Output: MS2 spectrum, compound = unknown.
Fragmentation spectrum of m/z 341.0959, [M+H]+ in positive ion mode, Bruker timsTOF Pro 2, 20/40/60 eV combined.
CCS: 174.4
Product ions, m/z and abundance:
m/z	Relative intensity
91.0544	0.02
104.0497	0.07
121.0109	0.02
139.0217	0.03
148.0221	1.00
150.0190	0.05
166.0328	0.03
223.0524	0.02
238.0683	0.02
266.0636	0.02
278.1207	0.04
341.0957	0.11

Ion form [M+H]+; neutral M computed as 341.0959 - 1.0073 = 340.0886.
Taking C18H16N2O3S from the 96 candidates at 10 ppm (+1.4 ppm error, RDBE 12).
Given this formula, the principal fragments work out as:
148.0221 C8H6NS+, loss of C10H11NO3
104.0497 C7H6N+, loss of C11H11NO3S
Confirmed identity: (1,3-benzothiazol-2-yl)methyl 2-(2-phenylacetamido)acetate, C18H16N2O3S, c1(COC(=O)CNC(=O)Cc2ccccc2)nc2ccccc2s1
